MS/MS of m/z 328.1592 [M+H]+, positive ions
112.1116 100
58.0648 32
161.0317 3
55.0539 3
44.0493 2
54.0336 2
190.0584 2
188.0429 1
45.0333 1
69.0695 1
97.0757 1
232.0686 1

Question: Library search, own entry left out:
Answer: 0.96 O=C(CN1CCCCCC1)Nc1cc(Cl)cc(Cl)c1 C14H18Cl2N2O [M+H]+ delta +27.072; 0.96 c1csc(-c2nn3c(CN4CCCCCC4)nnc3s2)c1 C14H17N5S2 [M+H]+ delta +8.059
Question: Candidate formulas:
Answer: C17H21N5S (+0.5 ppm), C13H24ClF2N3O2 (-1.8 ppm), C16H25NO4S (+4.6 ppm); 15 CHNOPSFCl formulas within 5 ppm
Question: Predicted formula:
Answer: C17H21N5S
Question: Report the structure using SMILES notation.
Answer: c1ccc(-c2nnc3sc(CCN4CCCCCC4)nn23)cc1
Question: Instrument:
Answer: Orbitrap ID-X
Question: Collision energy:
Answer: NCE 60
